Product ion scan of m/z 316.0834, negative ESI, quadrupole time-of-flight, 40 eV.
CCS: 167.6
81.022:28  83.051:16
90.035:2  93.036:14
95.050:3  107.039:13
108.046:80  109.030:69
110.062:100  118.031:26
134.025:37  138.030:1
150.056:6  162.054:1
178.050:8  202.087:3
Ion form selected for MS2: [M-H]-
From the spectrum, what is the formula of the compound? C16H15NO6
For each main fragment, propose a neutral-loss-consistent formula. 134.025 C7H4NO2-; 118.031 C7H4NO-; 110.062 C6H8NO-; 109.030 C6H5O2-; 108.046 C6H6NO-; 93.036 C6H5O-; 83.051 C5H7O-; 81.022 C4H3NO-
What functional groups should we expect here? carboxylic acid, amide, benzene ring, furan
Which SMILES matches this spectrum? Cc1oc(CNC(=O)C2COc3ccccc3O2)cc1C(=O)O
Identified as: 5-{[(2,3-dihydro-1,4-benzodioxin-2-yl)formamido]methyl}-2-methylfuran-3-carboxylic acid
